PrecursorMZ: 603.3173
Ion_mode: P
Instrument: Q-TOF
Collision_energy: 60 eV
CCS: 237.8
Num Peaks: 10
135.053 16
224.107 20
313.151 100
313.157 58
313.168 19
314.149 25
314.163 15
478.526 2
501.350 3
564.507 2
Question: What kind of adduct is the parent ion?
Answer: [2M+Na]+
Question: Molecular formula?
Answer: C16H22N2O3
Question: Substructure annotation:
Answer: amide, methoxy, tertiary amine, benzene ring, pyrrolidine
Question: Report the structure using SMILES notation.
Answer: O=C(N)C1(COC)CCCN1Cc1ccc2c(c1)CCO2
